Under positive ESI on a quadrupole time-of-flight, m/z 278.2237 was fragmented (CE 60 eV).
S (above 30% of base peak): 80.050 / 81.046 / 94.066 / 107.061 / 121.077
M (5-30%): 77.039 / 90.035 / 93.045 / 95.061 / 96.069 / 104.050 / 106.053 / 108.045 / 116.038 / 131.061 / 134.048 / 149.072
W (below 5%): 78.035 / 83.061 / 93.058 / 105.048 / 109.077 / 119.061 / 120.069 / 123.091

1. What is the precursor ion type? [M+H]+
2. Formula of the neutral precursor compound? C16H27N3O
3. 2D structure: CCCCN(CCCC)C(=O)C1CC1c1cncn1C
